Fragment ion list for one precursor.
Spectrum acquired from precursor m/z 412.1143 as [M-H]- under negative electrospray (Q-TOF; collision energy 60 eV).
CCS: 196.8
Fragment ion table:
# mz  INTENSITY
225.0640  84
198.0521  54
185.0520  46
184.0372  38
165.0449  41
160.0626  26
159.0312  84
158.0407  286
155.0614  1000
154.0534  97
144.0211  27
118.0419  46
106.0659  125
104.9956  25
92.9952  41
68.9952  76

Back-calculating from [M-H]-, 412.1143 + 1.0073 yields a neutral mass of 413.1216 Da.
Mass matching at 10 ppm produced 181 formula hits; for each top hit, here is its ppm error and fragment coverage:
C19H14F3N7O +0.9 ppm, 100%
C12H22F2N7O3PS +1.3 ppm, 100%
C16H15F4N7O2 -1.8 ppm, 100%
C19H22F3N3S2 +2.1 ppm, 99%
No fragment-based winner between C19H14F3N7O and C16H15F4N7O2; C19H14F3N7O is assigned (+0.9 ppm, RDBE 15).
With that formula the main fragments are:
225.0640 C11H8F3N2-, loss of C8H5N5O
185.0520 C11H6FN2-, loss of C8H7F2N5O
165.0449 C11H5N2-, loss of C8H8F3N5O
155.0614 C10H7N2-, loss of C9H6F3N5O
68.9952 CF3-, loss of C18H13N7O
Formula C19H14F3N7O - structure n1(-c2ccccc2C)ncc(C(=O)Nc2ccc(-n3cncn3)nc2)c1C(F)(F)F.
